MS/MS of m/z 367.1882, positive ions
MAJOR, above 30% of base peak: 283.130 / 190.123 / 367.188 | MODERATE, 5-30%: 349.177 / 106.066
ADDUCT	[M+H]+
NEUTRAL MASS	366.1804
FORMULA	C19H22N6O2
FRAGMENTS	349.177 C19H21N6O+; 283.130 C14H15N6O+; 190.123 C12H16NO+
NEUTRAL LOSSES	H2O (water) to 349.177
SMILES	CCC(C)C(=O)Nc1cccc(CNC(=O)c2nc3nccc(C)n3n2)c1
INSTRUMENT	Bruker timsTOF Pro 2
COLLISION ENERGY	20 eV
CCS	187.3
